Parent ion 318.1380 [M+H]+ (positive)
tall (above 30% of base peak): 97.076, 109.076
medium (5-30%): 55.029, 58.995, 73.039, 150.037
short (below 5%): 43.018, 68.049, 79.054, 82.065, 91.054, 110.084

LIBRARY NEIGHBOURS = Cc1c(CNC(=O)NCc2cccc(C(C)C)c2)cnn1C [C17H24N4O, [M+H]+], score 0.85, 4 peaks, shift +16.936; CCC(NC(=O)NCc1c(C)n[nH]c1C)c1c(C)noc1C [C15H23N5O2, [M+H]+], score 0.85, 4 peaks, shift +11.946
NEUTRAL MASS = 317.1310
FORMULA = C15H19N5OS
SMILES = Cc1cccc(NC(=S)NNC(=O)Cn2nc(C)cc2C)c1
INSTRUMENT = Orbitrap ID-X
COLLISION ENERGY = 60% (normalized)
